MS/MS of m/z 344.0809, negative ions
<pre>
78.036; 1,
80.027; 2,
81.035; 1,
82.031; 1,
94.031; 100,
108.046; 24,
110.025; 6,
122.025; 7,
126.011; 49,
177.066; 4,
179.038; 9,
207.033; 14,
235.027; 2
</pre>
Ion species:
[M-H]-
Neutral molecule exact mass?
345.0880
What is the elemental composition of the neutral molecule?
C17H16ClN3O3
Structural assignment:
O=C(Cn1ccccc1=O)NC1CCN(c2cccc(Cl)c2)C1=O
Instrument:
Bruker timsTOF Pro 2
Energy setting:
40 eV
Collision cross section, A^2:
184.8
